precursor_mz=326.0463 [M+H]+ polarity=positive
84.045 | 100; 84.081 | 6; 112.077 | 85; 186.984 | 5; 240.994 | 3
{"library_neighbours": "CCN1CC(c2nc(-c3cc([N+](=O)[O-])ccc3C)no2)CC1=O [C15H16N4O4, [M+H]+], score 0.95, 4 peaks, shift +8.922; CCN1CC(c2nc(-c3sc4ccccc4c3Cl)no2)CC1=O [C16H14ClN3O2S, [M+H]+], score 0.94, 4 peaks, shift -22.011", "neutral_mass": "325.0385", "formula": "C14H13Cl2N3O2", "precursor_ion": "C14H14Cl2N3O2+", "rdbe": "9", "name": "4-[3-(3,5-dichlorophenyl)-1,2,4-oxadiazol-5-yl]-1-ethylpyrrolidin-2-one", "smiles": "c1(C2CC(=O)N(CC)C2)nc(-c2cc(Cl)cc(Cl)c2)no1", "instrument": "Bruker timsTOF Pro 2", "collision_energy": "40 eV", "ccs": "181.9"}
